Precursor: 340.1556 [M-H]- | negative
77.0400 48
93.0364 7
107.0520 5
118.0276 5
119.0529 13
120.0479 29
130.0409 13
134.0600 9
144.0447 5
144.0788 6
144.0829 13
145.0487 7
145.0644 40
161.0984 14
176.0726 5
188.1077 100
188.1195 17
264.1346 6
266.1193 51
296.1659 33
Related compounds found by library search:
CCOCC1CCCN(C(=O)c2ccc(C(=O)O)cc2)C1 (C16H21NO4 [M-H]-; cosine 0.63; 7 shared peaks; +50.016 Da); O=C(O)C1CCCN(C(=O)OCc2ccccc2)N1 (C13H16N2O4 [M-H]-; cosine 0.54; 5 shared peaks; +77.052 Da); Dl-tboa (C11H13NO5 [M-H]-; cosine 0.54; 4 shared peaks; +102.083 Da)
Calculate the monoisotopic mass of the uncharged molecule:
341.1627
Formulas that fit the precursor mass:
C20H23NO4 (+0.5 ppm), C15H26F3NO2S (-2.2 ppm), C14H32NO2PS2 (+4.9 ppm), C11H22F3N7S (+5.6 ppm), C8H20F5N7O2 (+8.8 ppm); 41 CHNOPSFCl formulas within 10 ppm
Formula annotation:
C20H23NO4
Identify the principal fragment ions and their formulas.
296.1659 C19H22NO2-, 266.1193 C17H16NO2-, 188.1077 C12H14NO-, 145.0644 C10H9O-, 77.0400 C6H5-
In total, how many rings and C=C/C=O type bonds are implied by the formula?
10
Does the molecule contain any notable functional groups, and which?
carboxylic acid; amide; methoxy; benzene ring
Translate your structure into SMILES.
COc1ccccc1C(C)NC(=O)CC(C)(C(=O)O)c1ccccc1
Identity:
3-{[1-(2-methoxyphenyl)ethyl]carbamoyl}-2-methyl-2-phenylpropanoic acid
MS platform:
Bruker timsTOF Pro 2
Energy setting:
40 eV
Collision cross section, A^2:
182.6
